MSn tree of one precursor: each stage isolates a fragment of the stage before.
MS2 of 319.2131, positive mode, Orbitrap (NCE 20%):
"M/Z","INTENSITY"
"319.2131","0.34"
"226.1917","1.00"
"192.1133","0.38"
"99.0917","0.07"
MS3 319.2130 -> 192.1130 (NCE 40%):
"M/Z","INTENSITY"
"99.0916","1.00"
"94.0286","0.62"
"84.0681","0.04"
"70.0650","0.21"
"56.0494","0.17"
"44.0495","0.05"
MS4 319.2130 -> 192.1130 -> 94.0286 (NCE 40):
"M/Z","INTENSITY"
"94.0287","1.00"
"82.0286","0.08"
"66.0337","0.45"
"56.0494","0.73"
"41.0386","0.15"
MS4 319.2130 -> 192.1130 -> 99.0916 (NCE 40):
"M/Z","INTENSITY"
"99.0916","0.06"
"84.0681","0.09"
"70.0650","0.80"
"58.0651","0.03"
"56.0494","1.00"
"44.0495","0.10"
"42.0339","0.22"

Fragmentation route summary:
C17H27N4O2+ -(C7H13NO)-> C10H14N3O+ -(C5H10N2)-> C5H4NO+
C17H27N4O2+ -(C7H13NO)-> C10H14N3O+ -(C5H3NO)-> C5H11N2+
Question: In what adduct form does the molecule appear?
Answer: [M+H]+
Question: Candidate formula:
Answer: C17H26N4O2
Question: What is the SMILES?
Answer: CC1CCCCN1C(=O)CN1CCN(C(=O)c2ccc[nH]2)CC1
